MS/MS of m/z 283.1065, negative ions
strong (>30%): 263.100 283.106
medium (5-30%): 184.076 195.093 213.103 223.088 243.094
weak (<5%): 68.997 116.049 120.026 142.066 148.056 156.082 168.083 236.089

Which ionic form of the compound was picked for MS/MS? [M-H]-. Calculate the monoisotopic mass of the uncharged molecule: 284.1136. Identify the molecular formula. C14H15F3N2O. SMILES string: O=C(CCCc1c[nH]c2ccccc12)NCC(F)(F)F. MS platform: Bruker timsTOF Pro 2. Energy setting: 20 eV. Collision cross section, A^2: 154.9.
